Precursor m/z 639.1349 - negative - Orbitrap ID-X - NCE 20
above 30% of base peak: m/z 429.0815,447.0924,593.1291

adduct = [M+HCOO]-
candidate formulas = C30H26O13 (-1.1 ppm), C27H22Cl2F2N10 (-1.2 ppm), C18H30Cl2F2N8O6S (+2.2 ppm), C25H20F6N8OS (-3.0 ppm); 482 CHNOPSFCl formulas within 5 ppm
formula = C30H26O13
np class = Shikimates and Phenylpropanoids > Flavonoids > Flavones
name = Orientin-2''-O-p-trans-coumarate
smiles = O=C(C=Cc1ccc(O)cc1)OC1C(c2c(O)cc(O)c3c(=O)cc(-c4ccc(O)c(O)c4)oc23)OC(CO)C(O)C1O
